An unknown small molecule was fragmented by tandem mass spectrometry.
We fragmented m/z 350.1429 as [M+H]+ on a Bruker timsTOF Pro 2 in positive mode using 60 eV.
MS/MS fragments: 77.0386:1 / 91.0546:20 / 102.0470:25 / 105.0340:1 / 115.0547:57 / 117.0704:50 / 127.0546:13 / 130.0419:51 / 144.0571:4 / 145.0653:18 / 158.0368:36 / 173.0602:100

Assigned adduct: [M+H]+. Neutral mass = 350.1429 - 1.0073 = 349.1356 Da.
Got 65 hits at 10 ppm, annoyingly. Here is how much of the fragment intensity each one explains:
C16H17F2N5O2 +1.7 ppm, 100%
C18H23NO4S +2.4 ppm, 100%
C19H16FN5O +5.0 ppm, 100%
Fragment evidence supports C18H23NO4S and C16H17F2N5O2 equally; accepted formula C18H23NO4S at +2.4 ppm with RDBE 8.
So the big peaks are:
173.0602 C11H9O2+, loss of C7H15NO2S
158.0368 C10H6O2+, loss of C8H18NO2S
145.0653 C10H9O+, loss of C8H15NO3S
130.0419 C9H6O+, loss of C9H18NO3S
127.0546 C10H7+, loss of C8H17NO4S
117.0704 C9H9+, loss of C9H15NO4S
115.0547 C9H7+, loss of C9H17NO4S
102.0470 C8H6+, loss of C10H18NO4S
91.0546 C7H7+, loss of C11H17NO4S
Structural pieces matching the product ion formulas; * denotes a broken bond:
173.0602 *C(=O)c1c(CC)oc2ccccc12
158.0368 *Cc1oc2ccccc2c1C(*)=O
145.0653 *c1c(CC)oc2ccccc12
130.0419 *Cc1oc2ccccc2c1*
The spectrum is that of 2-ethyl-N-(2-methanesulfonylcyclopentyl)-N-methyl-1-benzofuran-3-carboxamide, C18H23NO4S, SMILES CCc1oc2ccccc2c1C(=O)N(C)C1CCCC1S(C)(=O)=O.
